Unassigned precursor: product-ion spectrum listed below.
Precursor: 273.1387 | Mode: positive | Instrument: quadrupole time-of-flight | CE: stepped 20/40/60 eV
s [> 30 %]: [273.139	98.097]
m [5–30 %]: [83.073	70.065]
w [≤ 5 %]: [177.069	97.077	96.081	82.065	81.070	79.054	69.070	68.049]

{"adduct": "[M+H]+", "formula": "C11H20N4O2S", "smiles": "Cc1cnn(C)c1S(=O)(=O)NC1CCCNC1C"}
